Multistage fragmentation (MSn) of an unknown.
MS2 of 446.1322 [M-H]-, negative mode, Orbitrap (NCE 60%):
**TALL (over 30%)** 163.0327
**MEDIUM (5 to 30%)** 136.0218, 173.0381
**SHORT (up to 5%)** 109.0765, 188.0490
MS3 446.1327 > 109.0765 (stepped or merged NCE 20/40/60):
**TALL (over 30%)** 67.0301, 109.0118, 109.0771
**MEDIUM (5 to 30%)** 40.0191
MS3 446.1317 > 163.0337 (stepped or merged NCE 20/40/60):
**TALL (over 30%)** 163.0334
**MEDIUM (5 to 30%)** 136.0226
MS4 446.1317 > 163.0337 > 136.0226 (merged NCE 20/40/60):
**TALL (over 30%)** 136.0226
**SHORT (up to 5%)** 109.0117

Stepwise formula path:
C20H24N5O3S2- -(C14H15N3O3S2)-> C6H9N2-
C20H24N5O3S2- -(C12H17N3O3S)-> C8H7N2S- -(CHN)-> C7H6NS-
1. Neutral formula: C20H25N5O3S2
2. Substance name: N-(6-METHYL-1,3-BENZOTHIAZOL-2-YL)-1-{[1-(PROPAN-2-YL)-1H-IMIDAZOL-4-YL]SULFONYL}PIPERIDINE-4-CARBOXAMIDE
3. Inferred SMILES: Cc1ccc2nc(NC(=O)C3CCN(S(=O)(=O)c4cn(C(C)C)cn4)CC3)sc2c1
